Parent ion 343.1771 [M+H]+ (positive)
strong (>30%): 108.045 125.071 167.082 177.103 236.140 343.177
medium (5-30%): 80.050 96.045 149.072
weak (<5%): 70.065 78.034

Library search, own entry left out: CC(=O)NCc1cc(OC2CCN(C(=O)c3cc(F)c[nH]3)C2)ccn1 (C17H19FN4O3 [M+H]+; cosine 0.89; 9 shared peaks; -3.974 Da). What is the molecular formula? C18H22N4O3. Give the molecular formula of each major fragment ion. 236.140 C12H18N3O2+, 177.103 C10H13N2O+, 167.082 C8H11N2O2+, 149.072 C8H9N2O+, 125.071 C6H9N2O+, 108.045 C6H6NO+, 96.045 C5H6NO+, 80.050 C5H6N+. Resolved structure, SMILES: CC(=O)NCc1cc(OC2CCN(C(=O)c3[nH]ccc3C)C2)ccn1. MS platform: Bruker timsTOF Pro 2. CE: stepped 20/40/60 eV. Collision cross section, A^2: 185.8.
